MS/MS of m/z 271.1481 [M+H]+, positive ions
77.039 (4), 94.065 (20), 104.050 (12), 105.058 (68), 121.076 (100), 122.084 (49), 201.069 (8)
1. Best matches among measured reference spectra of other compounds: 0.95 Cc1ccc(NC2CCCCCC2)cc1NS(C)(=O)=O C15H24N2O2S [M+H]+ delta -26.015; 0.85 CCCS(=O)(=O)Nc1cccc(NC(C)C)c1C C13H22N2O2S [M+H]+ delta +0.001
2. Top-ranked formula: C13H22N2O2S
3. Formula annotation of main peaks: 122.084 C7H10N2+; 121.076 C7H9N2+; 105.058 C7H7N+
4. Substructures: aniline nitrogen, sulfonamide, benzene ring
5. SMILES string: CS(=O)(=O)Nc1cc(NC(CC)CC)ccc1C
6. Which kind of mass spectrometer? Bruker timsTOF Pro 2
7. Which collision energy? 40 eV
8. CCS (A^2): 165.5
